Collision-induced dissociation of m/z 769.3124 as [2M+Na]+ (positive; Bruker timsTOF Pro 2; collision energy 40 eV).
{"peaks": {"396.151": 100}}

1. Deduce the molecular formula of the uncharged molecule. C17H22F3N3O3
